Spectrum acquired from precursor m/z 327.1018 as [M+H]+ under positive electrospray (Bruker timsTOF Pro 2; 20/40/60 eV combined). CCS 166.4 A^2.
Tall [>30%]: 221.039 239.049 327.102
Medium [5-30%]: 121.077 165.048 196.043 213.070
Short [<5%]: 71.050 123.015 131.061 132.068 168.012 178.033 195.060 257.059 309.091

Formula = C14H18N2O5S
Smiles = O=C(O)c1csc(C2CCN(C(=O)OC3CCOC3)CC2)n1
Name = 2-{1-[(oxolan-3-yloxy)carbonyl]piperidin-4-yl}-1,3-thiazole-4-carboxylic acid
